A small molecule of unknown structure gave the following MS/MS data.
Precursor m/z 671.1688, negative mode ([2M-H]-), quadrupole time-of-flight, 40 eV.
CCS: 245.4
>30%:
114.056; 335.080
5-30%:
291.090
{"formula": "C16H17ClN2O4", "smiles": "O=C(O)C1CCN(C(=O)C2CCN(c3ccc(Cl)cc3)C2=O)C1"}
